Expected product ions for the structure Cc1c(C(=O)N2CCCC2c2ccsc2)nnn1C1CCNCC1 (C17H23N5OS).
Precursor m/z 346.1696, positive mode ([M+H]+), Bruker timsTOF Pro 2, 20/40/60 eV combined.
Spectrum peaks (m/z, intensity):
INTENSE [>30%]	82.066 84.082 249.106 346.171
MODERATE [5-30%]	136.077 220.080 235.091 263.097
